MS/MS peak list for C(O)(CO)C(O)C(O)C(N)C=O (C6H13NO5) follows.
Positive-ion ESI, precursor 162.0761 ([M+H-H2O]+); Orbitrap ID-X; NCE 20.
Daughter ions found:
{60.0442, 44}; {72.0441, 82}; {84.0441, 49}; {85.0281, 24}; {98.0598, 13}; {126.0548, 13}; {144.0656, 25}; {162.0762, 100}
